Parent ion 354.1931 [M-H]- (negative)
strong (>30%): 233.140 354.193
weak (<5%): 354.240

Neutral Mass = 355.2008
Formula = C19H25N5O2
Precursor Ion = C19H24N5O2-
Fragments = 233.140 C12H17N4O-
Groups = amide, pyrrolidine, pyrimidine
Smiles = N1(c2nc(O)cc(C3CCN(C(=O)c4cc[nH]c4CC)C3)n2)CCCC1
Instrument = Bruker timsTOF Pro 2
Collision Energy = 20 eV
Ccs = 198.1
